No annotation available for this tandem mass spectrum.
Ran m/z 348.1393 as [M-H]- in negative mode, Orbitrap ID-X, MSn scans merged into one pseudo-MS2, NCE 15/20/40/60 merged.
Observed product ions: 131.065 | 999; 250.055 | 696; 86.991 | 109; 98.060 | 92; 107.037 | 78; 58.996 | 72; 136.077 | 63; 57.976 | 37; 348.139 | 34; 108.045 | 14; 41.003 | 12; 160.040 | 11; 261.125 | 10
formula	C17H23N3O3S
smiles	CCN=C1SC(C(=O)Nc2cccc(OCC)c2)CC(=O)N1CC
